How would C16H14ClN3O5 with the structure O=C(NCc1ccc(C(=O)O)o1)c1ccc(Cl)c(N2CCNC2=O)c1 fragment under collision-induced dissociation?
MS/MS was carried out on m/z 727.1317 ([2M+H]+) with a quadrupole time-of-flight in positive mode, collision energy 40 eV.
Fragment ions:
above 30% of base peak: 346.060 [C16H13ClN3O4+] / 223.027 [C10H8ClN2O2+] / 364.070 [C16H15ClN3O5+] / 125.024 [C6H5O3+]
5-30%: 252.054 [C11H11ClN3O2+] / 320.079 [C15H15ClN3O3+]
below 5%: 81.034 [C5H5O+]
CCS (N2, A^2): 241.9
